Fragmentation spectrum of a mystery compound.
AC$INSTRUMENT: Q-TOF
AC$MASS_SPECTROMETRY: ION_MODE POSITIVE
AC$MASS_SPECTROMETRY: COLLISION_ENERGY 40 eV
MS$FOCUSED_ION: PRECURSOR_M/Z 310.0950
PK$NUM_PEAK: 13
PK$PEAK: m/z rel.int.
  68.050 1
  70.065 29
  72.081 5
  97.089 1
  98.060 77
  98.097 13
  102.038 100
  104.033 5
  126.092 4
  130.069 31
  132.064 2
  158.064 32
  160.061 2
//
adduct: [M+H]+
formula: C10H14F3N5OS
smiles: CC(Sc1nnnn1CC(F)(F)F)C(=O)N1CCCC1
